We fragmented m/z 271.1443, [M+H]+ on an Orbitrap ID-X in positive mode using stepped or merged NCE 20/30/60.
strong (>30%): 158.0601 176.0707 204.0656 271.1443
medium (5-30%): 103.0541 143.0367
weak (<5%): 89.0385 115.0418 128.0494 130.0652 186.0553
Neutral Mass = 270.1368
Precursor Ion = C16H19N2O2+
Formula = C16H18N2O2
Smiles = COc1ccc2nc(C(=O)N3CCCCC3)ccc2c1
